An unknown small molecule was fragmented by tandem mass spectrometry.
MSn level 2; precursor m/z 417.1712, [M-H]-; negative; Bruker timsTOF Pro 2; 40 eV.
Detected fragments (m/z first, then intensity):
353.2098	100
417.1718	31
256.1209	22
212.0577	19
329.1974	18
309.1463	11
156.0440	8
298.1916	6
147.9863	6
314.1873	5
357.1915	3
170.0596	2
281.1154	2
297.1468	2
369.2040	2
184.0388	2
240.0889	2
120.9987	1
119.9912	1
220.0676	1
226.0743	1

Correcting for [M-H]-, the parent compound comes out at 417.1712 + 1.0073 = 418.1785 Da.
For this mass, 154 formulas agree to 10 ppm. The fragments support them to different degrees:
C15H31FN2O8S -0.1 ppm, 91%
C19H26N6O3S -0.6 ppm, 100%
C15H30F3N4O2PS +1.3 ppm, 91%
C19H26N6O3S accounts for the largest share of fragment intensity and is selected (-0.6 ppm, RDBE 10).
Interpreting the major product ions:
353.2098 C19H25N6O-, loss of sulfur dioxide (O2S)
309.1463 C16H17N6O-, loss of C3H8O2S
256.1209 C13H14N5O-, loss of C6H11NO2S
147.9863 C7H2NOS-, loss of C12H23N5O2
Structural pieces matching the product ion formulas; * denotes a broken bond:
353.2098 *Nc1ncnn1-c1ccc(C(=O)N(CC(C)C)C2CCN(C)CC2)cc1*
Structure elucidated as CC(C)CN(C(=O)c1ccc2c(c1)S(=O)(=O)Nc1ncnn1-2)C1CCN(C)CC1; its formula is C19H26N6O3S.
